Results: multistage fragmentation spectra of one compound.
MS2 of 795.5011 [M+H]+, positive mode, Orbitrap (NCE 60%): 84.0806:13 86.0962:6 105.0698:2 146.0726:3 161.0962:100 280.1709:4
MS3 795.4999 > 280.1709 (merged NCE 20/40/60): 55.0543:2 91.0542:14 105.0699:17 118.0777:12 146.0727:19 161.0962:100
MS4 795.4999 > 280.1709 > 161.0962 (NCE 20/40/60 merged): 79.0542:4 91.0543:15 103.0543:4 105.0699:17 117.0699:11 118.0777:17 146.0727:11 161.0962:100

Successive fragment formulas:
C43H67N6O8+ -(C24H45N5O7)-> C19H22NO+ -(C8H9N)-> C11H13O+
1. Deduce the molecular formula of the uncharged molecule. C43H66N6O8
2. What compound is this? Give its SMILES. CCN(CC)CCCCC(NC(=O)C(CC(C)C)NC(=O)C(C)NC(=O)C(Cc1ccccc1)NC(=O)c1ccc(C(C)(C)C)cc1)C(=O)NC(CO)C(=O)OC
